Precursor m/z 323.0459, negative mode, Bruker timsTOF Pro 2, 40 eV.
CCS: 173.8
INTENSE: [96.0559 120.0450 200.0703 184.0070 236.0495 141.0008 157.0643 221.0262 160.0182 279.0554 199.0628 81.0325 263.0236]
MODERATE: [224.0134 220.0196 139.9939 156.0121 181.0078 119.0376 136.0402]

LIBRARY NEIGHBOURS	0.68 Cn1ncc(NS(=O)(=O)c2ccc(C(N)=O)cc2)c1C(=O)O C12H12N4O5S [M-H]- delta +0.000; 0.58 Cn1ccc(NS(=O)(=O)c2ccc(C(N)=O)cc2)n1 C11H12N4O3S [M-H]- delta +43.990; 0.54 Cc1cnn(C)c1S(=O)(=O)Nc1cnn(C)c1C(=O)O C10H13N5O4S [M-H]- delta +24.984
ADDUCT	[M-H]-
CANDIDATE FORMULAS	C12H12N4O5S (+1.0 ppm), C11H14ClF5O3 (-6.1 ppm), C8H13F5N4S2 (+9.2 ppm); 101 CHNOPSFCl formulas within 10 ppm
FORMULA	C12H12N4O5S
SMILES	Cn1nc(NS(=O)(=O)c2cccc(C(N)=O)c2)cc1C(=O)O
